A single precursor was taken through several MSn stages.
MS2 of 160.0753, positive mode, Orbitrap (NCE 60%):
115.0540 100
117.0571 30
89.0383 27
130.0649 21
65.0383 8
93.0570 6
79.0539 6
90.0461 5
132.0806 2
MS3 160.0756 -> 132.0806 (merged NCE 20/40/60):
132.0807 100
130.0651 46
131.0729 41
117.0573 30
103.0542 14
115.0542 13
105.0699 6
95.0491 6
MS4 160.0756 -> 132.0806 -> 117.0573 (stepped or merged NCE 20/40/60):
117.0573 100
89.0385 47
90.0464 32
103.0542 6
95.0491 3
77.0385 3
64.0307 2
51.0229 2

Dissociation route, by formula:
C10H10NO+ -(CO)-> C9H10N+ -(CH3)-> C8H7N+
adduct	[M+H]+
formula	C10H9NO
smiles	Nc1cccc(-c2ccco2)c1
name	3-(furan-2-yl)aniline
